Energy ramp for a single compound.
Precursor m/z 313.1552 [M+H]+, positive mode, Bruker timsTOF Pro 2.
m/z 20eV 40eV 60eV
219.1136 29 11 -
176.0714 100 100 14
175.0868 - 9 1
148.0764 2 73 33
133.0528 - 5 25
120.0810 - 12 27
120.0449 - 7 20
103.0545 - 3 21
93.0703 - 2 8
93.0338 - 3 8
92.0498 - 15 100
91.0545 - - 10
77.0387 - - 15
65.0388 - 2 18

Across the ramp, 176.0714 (C10H10NO2+) is the base peak at the low end and 92.0498 (C6H6N+) at the high end.
MS2 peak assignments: 219.1136 C12H15N2O2+, 176.0714 C10H10NO2+, 148.0764 C9H10NO+, 133.0528 C8H7NO+, 120.0810 C8H10N+, 120.0449 C7H6NO+, 103.0545 C8H7+, 92.0498 C6H6N+
Q: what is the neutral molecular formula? C18H20N2O3
Proposed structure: c1ccccc1OCCNC(=O)c1cccc(NC(=O)CC)c1
